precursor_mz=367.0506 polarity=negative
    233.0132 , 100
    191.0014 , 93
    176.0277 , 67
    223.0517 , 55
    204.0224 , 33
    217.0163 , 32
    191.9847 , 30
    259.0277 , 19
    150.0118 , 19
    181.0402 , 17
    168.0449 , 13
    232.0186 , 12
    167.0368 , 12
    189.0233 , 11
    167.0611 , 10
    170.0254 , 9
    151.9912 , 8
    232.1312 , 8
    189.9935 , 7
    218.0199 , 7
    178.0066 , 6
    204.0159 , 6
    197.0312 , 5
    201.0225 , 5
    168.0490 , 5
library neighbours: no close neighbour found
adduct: [M-H]-
formula: C16H14ClFN2O5
fragments: 223.0517 C13H7N2O2-, 204.0224 C11H7ClNO-, 176.0277 C10H7ClN-
smiles: Cc1onc(-c2c(F)cccc2Cl)c1C(=O)N1CCOC(C(=O)O)C1
instrument: Bruker timsTOF Pro 2
collision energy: 40 eV
ccs: 186.8
